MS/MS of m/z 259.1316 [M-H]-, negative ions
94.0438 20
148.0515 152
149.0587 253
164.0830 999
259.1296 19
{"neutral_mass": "260.1386", "formula": "C12H16N6O", "smiles": "CC(C)(C)c1cc(NC(=O)c2nccnc2N)[nH]n1", "name": "3-amino-N-(3-tert-butyl-1H-pyrazol-5-yl)pyrazine-2-carboxamide", "instrument": "Bruker timsTOF Pro 2", "collision_energy": "40 eV", "ccs": "165.5"}
